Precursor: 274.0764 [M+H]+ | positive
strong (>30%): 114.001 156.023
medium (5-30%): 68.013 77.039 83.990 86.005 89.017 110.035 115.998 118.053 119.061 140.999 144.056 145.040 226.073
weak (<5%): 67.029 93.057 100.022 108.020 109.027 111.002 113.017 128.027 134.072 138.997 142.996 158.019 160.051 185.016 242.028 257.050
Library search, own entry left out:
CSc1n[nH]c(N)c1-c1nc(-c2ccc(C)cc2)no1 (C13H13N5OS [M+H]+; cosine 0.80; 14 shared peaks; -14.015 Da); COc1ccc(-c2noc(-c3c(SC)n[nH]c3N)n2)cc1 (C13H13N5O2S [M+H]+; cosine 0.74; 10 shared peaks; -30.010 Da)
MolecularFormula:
C12H11N5OS
Fragment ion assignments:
226.073 C11H8N5O+, 145.040 C8H5N2O+, 119.061 C7H7N2+, 118.053 C7H6N2+, 77.039 C6H5+
Which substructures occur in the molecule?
thioether, benzene ring, pyrazole
Structure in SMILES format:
CSc1n[nH]c(N)c1-c1nc(-c2ccccc2)no1
Instrument:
Bruker timsTOF Pro 2
CE:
40 eV
Collision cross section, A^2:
165.9
